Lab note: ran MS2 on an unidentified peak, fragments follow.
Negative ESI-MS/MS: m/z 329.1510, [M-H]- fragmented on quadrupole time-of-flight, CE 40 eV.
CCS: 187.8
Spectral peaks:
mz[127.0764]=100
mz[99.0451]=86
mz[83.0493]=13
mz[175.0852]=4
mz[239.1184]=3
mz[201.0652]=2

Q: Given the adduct [M-H]-, what is the neutral mass? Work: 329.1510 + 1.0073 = 330.1583 Da.
Accurate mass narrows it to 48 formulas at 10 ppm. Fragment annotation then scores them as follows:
C18H22N2O4 +1.0 ppm, 100%
C10H26N4O6S +2.9 ppm, 100%
C12H23N6O3P +4.1 ppm, 100%
Fragment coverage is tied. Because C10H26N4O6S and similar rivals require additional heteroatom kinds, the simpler C18H22N2O4 is chosen (+1.0 ppm; RDBE 9).
Diagnostic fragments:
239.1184 C15H15N2O-, loss of C3H6O3
127.0764 C7H11O2-, loss of C11H10N2O2
99.0451 C5H7O2-, loss of C13H14N2O2
83.0493 C5H7O-, loss of C13H14N2O3
Final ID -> CCOC(=O)C1(C(=O)Nc2cccc(N3CCCC3=O)c2)CCC1 | C18H22N2O4
